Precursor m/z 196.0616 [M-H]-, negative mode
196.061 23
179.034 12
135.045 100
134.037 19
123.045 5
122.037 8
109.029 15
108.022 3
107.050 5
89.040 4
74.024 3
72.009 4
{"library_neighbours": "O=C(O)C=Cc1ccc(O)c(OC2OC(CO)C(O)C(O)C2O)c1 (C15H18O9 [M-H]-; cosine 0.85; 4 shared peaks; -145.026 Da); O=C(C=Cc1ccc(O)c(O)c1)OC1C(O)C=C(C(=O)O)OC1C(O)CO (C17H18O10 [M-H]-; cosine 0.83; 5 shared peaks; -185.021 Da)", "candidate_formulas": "C9H11NO4 (+0.3 ppm), C7H13F2NOS (+1.4 ppm)", "formula": "C9H11NO4", "diagnostic_ions": "74.024 = glycinate", "smiles": "NC(Cc1ccc(O)c(O)c1)C(=O)O", "name": "Dl-dopa", "instrument": "Orbitrap ID-X, MSn scans merged into one pseudo-MS2", "collision_energy": "stepped or merged NCE 20/30/40/60"}
